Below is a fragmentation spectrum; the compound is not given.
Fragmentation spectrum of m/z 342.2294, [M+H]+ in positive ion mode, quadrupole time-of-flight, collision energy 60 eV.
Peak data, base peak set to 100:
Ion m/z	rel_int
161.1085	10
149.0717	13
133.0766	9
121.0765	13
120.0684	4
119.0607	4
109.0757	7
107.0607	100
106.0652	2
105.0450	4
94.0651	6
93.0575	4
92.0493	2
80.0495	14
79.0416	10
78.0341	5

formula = C19H27N5O
smiles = C1CC(NC2CCN(c3ccncc3)CC2)C(c2cn(C)nc2C)O1
